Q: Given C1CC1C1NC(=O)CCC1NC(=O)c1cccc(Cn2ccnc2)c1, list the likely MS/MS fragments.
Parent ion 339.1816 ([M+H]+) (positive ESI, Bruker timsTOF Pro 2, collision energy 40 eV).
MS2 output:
91.055	35	C7H7+
106.065	3	C7H8N+
119.049	100	C8H7O+
122.060	4	C7H8NO+
130.065	3	C9H8N+
134.060	22	C8H8NO+
135.044	3
136.076	6	C8H10NO+
137.083	6
157.075	8	C10H9N2+
185.071	34	C11H9N2O+
254.119	3	C16H16NO2+
Collision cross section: 179.2
